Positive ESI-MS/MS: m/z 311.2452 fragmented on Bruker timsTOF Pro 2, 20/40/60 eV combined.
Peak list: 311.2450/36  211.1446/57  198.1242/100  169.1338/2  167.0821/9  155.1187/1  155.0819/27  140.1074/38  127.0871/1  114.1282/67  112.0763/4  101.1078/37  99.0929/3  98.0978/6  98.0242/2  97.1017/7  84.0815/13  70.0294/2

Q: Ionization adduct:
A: [M+H]+
Q: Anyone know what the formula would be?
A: C16H30N4O2
Q: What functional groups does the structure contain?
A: amide; tertiary amine; urea; piperidine; piperazine
Q: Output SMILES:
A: CN1CCN(C(=O)CCNC(=O)N2CCCC(C)(C)C2)CC1
